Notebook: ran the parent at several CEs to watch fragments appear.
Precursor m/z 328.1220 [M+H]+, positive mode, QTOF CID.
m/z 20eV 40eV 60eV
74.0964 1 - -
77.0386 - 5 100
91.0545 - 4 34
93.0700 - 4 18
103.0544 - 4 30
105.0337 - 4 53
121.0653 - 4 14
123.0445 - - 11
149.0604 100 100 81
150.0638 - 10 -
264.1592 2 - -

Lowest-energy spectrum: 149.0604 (C9H9O2+) on top. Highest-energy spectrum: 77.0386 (C6H5+) on top.
{"fragments": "149.0604 C9H9O2+, 123.0445 C7H7O2+, 121.0653 C8H9O+, 105.0337 C7H5O+, 103.0544 C8H7+, 93.0700 C7H9+, 91.0545 C7H7+, 77.0386 C6H5+", "formula": "C15H21NO5S", "smiles": "CCN(CC)C(=O)CS(=O)(=O)Cc1cccc2c1OCCO2"}
